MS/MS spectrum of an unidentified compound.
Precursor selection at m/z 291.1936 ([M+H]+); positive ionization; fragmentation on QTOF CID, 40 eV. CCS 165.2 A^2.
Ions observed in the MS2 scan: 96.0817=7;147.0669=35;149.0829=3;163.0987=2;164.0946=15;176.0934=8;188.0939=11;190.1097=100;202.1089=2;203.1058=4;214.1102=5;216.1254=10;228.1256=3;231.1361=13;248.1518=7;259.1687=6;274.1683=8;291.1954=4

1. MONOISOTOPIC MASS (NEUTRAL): 290.1855
2. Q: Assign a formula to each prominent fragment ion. 274.1683 C14H20N5O+, 231.1361 C11H15N6+, 216.1254 C11H14N5+, 190.1097 C9H12N5+, 188.0939 C9H10N5+, 176.0934 C8H10N5+, 164.0946 C7H10N5+, 147.0669 C7H7N4+
3. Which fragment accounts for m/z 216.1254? C11H14N5+
4. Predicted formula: C14H22N6O
5. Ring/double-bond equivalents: 7
6. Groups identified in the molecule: methoxy; secondary amine; aniline nitrogen; piperazine; pyrazole; pyrimidine
7. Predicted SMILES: C(CC1CNCCN1c1nc(C)nc2c1cnn2C)OC
